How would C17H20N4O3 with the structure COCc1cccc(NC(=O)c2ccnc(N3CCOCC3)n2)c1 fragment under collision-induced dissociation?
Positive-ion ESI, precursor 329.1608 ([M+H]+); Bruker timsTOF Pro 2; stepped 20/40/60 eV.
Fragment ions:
Peak m/z,Intensity,label
329.1610,24,C17H21N4O3+
311.1507,5,C17H19N4O2+
297.1351,100,C16H17N4O2+
279.1242,38,C16H15N4O+
187.0869,3,
164.0821,29,C8H10N3O+
162.0664,64,C8H8N3O+
134.0710,5,C7H8N3+
120.0560,9,C6H6N3+
107.0595,5,
106.0656,5,C7H8N+
106.0438,2,
94.0423,8,
93.0452,31,
89.0390,2,C7H5+
84.0449,20,C4H6NO+
